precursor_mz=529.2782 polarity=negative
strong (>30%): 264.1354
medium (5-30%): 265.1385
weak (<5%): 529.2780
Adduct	[2M-H]-
Formula	C13H19N3O3
Precursor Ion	C26H37N6O6-
Instrument	Bruker timsTOF Pro 2
Collision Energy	20 eV
Ccs	226.7
